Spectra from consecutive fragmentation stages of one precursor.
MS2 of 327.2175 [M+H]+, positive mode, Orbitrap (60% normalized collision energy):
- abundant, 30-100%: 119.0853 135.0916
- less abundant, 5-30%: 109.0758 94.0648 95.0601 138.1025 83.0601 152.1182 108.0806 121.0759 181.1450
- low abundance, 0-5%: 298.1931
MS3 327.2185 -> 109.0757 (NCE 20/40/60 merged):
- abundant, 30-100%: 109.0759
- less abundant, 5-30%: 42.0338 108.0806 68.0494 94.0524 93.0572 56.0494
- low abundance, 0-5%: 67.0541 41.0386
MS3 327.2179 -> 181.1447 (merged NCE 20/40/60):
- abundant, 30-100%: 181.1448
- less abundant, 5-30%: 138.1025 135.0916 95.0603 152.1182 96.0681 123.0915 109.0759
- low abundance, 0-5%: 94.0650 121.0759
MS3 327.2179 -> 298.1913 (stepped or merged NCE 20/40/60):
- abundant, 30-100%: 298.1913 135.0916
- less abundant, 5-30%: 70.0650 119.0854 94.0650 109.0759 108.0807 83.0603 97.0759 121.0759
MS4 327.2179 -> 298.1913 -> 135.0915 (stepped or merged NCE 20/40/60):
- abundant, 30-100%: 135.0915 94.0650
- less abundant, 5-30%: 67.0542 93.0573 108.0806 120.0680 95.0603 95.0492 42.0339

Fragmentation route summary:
C19H27N4O+ -(C13H18N2O)-> C6H9N2+
C19H27N4O+ -(C10H10O)-> C9H17N4+
C19H27N4O+ -(CH3N)-> C18H24N3O+ -(C10H13NO)-> C8H11N2+
formula	C19H26N4O
smiles	CCc1cccc(CC(=O)NCC2CNCC2c2cncn2C)c1
